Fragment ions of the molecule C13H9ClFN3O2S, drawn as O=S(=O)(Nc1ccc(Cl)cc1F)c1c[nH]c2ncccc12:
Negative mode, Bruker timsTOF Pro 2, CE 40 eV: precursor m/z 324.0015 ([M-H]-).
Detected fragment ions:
115.0295 = 6 / 116.0375 = 55
117.0451 = 100 / 122.9879 = 8
132.0326 = 21 / 142.9939 = 15
179.9994 = 9 / 240.0319 = 2
Ion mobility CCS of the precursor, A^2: 174.2
